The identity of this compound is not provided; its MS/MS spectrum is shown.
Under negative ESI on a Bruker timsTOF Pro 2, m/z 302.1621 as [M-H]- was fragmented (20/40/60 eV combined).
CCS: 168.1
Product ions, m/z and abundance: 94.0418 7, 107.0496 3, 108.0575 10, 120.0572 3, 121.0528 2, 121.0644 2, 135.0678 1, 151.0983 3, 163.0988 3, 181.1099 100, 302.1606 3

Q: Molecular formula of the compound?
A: C15H21N5O2
Q: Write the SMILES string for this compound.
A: CCc1[nH]ccc1C(=O)N(C)CC1OCCC1c1ncn[nH]1
